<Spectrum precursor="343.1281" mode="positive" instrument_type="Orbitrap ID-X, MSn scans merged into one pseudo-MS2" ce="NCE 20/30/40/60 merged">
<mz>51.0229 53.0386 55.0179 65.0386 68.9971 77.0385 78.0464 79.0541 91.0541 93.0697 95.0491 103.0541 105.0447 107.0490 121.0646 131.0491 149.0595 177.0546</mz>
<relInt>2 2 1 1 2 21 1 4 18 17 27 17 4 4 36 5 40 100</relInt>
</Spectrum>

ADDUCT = [M+H]+
FORMULA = C18H18N2O5
DIAGNOSTIC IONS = 91.0541 = benzyl/tropylium; 77.0385 = phenyl
SMILES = O=C(NC(C(=O)O)c1ccc2c(c1)CCO2)c1noc2c1CCCC2
